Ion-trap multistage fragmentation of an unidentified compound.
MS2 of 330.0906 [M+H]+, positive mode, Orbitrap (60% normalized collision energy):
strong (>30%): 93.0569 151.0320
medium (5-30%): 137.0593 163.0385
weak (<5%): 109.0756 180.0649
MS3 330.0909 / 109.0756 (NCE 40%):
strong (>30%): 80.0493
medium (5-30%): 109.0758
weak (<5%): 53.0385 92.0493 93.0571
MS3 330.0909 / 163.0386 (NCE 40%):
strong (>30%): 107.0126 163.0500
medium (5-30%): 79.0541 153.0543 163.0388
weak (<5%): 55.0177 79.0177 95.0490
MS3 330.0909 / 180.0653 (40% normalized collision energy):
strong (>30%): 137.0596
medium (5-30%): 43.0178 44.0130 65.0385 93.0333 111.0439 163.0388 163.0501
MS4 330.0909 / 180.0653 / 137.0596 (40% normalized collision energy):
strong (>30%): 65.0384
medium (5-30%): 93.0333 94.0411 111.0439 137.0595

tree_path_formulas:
C16H16N3O3S+, minus C10H7NO3S gives C6H9N2+
C16H16N3O3S+, minus C7H9N3S gives C9H7O3+
C16H16N3O3S+, minus C7H6N2S gives C9H10NO3+, minus CHNO gives C8H9O2+
1. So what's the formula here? C16H15N3O3S
2. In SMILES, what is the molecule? c1ccc(CNC(=S)NC(=O)c2ccc3c(c2)OCCO3)cn1
